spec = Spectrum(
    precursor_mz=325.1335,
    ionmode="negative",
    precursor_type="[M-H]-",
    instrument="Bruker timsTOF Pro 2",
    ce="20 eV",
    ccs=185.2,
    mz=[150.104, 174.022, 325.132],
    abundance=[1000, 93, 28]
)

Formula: C14H22N4O3S
Groups: sulfone, urea
Smiles: c1(C(C)(C)C)ccc(NC(=O)NC2(C)CCS(=O)(=O)C2)nn1
